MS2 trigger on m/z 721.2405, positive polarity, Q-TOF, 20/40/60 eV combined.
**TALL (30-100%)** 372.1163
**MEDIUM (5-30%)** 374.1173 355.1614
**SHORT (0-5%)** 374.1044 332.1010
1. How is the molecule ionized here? [2M+Na]+
2. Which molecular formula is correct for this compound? C14H21F2N3O3S
3. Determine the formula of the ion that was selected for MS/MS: C28H42F4N6NaO6S2+
